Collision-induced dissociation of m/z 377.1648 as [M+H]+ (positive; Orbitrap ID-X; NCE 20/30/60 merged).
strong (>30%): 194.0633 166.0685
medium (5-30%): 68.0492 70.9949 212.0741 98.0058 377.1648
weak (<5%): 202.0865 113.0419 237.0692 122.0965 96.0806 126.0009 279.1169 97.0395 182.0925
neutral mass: 376.1569
formula: C18H24N4O3S
fragments: 194.0633 C10H12NOS+; 166.0685 C9H12NS+; 98.0058 C4H4NS+; 68.0492 C4H6N+
groups: amide; alcohol; pyrrolidine; thiazole
smiles: CCc1nnc(C2CC(O)CN2C(=O)c2sc(C3CCCC3)nc2C)o1
name: (3R,5R)-1-(2-cyclopentyl-4-methyl-1,3-thiazole-5-carbonyl)-5-(5-ethyl-1,3,4-oxadiazol-2-yl)pyrrolidin-3-ol
